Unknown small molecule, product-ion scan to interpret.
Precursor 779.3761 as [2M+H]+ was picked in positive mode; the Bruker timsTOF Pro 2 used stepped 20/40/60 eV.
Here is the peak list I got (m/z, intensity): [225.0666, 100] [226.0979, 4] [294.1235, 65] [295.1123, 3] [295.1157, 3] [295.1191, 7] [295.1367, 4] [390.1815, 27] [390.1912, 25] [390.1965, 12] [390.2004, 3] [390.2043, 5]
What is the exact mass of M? 389.1852. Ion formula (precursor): C44H47N10O4+. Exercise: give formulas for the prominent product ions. 390.1912 C22H24N5O2+, 295.1191 C16H15N4O2+, 294.1235 C17H16N3O2+, 226.0979 C13H12N3O+, 225.0666 C13H9N2O2+. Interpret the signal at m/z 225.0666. C13H9N2O2+. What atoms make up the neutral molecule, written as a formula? C22H23N5O2. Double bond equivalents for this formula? 14. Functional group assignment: amide; benzene ring; pyridine; pyrrolidine; pyrazole. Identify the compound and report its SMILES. Cc1n[nH]c(C)c1C1CCCN1C(=O)c1cccc(NC(=O)c2cccnc2)c1.
